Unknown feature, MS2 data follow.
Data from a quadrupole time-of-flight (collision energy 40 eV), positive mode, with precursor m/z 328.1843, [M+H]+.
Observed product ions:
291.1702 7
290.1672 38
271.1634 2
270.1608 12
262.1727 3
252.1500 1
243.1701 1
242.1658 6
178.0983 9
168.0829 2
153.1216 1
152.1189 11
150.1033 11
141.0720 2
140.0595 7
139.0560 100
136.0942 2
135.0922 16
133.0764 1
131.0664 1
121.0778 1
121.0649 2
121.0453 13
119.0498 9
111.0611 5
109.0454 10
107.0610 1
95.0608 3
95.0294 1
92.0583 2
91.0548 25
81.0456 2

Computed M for [M+H]+: 328.1843 - 1.0073 = 327.1770
Taking C16H23F2N3O2 from the 29 candidates at 10 ppm (+3.6 ppm error, RDBE 6).
Key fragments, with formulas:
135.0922 C8H11N2+, loss of C8H13F2NO2
121.0453 C8H6F+, loss of C8H18FN3O2
109.0454 C4H7F2O+, loss of C12H17N3O
95.0608 C5H7N2+, loss of C11H17F2NO2
We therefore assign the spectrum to O=C(N1CCC(c2ccn[nH]2)CC1)C(F)(F)C1(O)CCCCC1, a compound of formula C16H23F2N3O2.
